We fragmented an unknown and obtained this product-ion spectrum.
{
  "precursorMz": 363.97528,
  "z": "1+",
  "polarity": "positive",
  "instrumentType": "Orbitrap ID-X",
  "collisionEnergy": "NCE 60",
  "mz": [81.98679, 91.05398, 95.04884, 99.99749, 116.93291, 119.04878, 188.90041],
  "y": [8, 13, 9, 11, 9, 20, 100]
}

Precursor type [M+H]+; M(neutral) = 363.97528 - 1.0073 = 362.9680 Da.
The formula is C14H10BrN3O2S (+0.8 ppm, RDBE 11).
Interpreting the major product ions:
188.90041 C5H2BrOS+, loss of C9H9N3O
91.05398 C7H7+, loss of C7H4BrN3O2S
81.98679 C4H2S+, loss of C10H9BrN3O2
The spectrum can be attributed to KKL-10, C14H10BrN3O2S, Cc1ccc(-c2nnc(NC(=O)c3ccc(Br)s3)o2)cc1.
